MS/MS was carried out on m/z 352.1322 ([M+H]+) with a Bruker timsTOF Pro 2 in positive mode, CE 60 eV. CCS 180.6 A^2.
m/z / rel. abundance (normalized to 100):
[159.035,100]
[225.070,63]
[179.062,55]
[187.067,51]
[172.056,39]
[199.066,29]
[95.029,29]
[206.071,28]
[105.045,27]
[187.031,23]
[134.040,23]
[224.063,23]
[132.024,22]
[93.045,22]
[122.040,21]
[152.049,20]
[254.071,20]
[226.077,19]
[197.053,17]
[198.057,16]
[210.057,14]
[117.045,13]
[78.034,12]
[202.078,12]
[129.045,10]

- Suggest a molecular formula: C17H14FN7O
- Translate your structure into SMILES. O=C(NCc1c[nH]nn1)c1cnn(-c2ccccc2F)c1-n1cccc1
